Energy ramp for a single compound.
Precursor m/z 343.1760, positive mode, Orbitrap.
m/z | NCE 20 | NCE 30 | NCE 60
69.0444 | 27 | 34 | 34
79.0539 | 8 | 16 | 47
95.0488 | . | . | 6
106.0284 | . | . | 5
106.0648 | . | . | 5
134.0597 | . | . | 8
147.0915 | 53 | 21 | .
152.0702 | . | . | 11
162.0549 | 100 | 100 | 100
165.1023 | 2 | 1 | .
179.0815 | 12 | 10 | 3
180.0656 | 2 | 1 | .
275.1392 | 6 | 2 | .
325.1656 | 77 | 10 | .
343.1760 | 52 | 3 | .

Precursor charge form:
[M+H]+
Fragment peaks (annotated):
325.1656 C18H21N4O2+, 179.0815 C9H11N2O2+, 162.0549 C9H8NO2+, 147.0915 C9H11N2+, 79.0539 C6H7+, 69.0444 C3H5N2+
Deduce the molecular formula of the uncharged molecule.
C18H22N4O3
Top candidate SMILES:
O=C(NC1CC(Cn2cccn2)CC1O)c1cnc2c(c1)CCCO2
